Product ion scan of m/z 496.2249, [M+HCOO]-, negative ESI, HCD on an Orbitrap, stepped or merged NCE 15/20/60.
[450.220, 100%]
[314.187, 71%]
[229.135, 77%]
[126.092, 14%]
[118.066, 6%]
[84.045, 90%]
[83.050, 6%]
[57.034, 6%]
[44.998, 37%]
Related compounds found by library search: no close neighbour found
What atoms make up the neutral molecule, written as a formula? C26H30FN3O3
Candidate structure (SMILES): O=C(NC(CN1CCCC1=O)c1ccccc1)C1CCCN(C(=O)Cc2ccc(F)cc2)C1
